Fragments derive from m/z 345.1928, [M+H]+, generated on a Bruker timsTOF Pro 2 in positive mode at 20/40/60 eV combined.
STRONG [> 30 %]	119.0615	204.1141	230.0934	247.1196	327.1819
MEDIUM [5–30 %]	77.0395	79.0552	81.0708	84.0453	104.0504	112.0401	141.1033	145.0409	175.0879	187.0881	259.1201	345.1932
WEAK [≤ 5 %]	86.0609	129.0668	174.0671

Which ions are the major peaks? 327.1819 C18H23N4O2+, 247.1196 C12H15N4O2+, 230.0934 C12H12N3O2+, 204.1141 C11H14N3O+, 119.0615 C7H7N2+
Best-fit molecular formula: C18H24N4O3
Tentative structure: CC(CNC(=O)NCCC1(O)CCC1)c1nc(-c2ccccc2)no1
